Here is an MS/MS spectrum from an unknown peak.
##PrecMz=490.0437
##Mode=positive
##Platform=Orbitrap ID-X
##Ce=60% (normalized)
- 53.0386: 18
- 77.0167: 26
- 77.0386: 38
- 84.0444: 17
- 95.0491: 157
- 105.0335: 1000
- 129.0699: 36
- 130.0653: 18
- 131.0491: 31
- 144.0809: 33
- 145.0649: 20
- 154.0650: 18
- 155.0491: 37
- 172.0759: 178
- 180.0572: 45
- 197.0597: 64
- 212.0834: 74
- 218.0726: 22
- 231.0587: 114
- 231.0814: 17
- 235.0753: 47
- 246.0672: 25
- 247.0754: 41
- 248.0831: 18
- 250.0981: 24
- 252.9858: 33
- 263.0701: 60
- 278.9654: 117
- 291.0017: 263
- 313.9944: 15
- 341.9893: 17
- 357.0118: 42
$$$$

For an [M+H]+ ion, the uncharged species has mass 490.0437 - 1.0073 = 489.0364 Da.
The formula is C21H20BrN3O4S (+1.3 ppm, RDBE 13).
Assign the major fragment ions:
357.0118 C18H14BrO3+, loss of C3H7N3OS
231.0587 C12H11N2OS+, loss of C9H10BrNO3
172.0759 C11H10NO+, loss of C10H11BrN2O3S
155.0491 C11H7O+, loss of C10H14BrN3O3S
77.0386 C6H5+, loss of C15H16BrN3O4S; phenyl
Parts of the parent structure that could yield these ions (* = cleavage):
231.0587 *C1NC(=S)NC(c2ccccc2)=C1C(C)=O
77.0386 *c1ccccc1
ID: O(CC(N)=O)c1c(Br)cc(C2NC(=S)NC(c3ccccc3)=C2C(C)=O)cc1OC  FORMULA: C21H20BrN3O4S
